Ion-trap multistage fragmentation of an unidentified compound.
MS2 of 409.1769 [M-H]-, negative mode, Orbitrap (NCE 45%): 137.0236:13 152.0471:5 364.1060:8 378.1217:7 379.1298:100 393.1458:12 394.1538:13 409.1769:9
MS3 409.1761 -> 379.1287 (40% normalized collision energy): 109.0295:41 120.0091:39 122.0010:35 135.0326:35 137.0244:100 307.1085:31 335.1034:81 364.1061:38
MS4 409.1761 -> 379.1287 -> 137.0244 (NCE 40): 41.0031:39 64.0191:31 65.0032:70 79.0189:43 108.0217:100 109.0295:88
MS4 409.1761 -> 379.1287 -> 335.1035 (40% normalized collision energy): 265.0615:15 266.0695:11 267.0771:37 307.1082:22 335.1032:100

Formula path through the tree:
C23H25N2O5- -(C2H6)-> C21H19N2O5- -(C2H4O)-> C19H15N2O4-
1. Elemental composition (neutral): C23H26N2O5
2. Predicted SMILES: COc1cc(C(=O)Nc2ccc3c(c2)N(C(=O)C2CC2)CCC3)cc(OC)c1OC
